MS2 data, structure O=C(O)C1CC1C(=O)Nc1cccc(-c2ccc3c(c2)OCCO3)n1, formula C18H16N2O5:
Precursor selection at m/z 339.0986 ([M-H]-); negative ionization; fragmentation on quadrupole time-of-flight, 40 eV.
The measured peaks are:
295.1111:25[C17H15N2O3-] 267.0787:71[C15H11N2O3-] 266.0702:12[C15H10N2O3-] 265.0997:10[C16H13N2O2-] 239.0832:100[C14H11N2O2-] 227.0829:39[C13H11N2O2-] 226.0391:3[C12H6N2O3-] 211.0876:8[C13H11N2O-] 199.0513:46[C11H7N2O2-] 198.0436:29[C11H6N2O2-] 197.0721:8[C12H9N2O-] 172.0399:6[C10H6NO2-] 171.0563:22[C10H7N2O-] 170.0485:2[C10H6N2O-]
CCS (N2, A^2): 198.0
